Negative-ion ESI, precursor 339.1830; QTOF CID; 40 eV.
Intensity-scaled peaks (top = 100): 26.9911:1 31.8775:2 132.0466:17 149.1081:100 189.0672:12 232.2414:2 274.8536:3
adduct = [M-H]-
formula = C19H24N4O2
rdbe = 10
smiles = CNC(=O)c1cccc(NC(=O)c2cnn(C3CCCCC3)c2)c1C
